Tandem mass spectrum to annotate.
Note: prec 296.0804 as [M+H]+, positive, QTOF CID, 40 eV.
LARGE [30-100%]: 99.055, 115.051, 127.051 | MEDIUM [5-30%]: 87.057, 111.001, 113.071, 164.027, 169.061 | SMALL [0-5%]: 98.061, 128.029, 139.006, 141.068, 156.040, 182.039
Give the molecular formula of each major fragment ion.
169.061 C7H9N2O3+, 127.051 C5H7N2O2+, 115.051 C4H7N2O2+, 113.071 C5H9N2O+, 99.055 C4H7N2O+
Which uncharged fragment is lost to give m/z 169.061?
C6H6ClN
What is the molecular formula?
C13H14ClN3O3
Deduced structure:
CN1CC(=O)N(CCC(=O)Nc2cccc(Cl)c2)C1=O
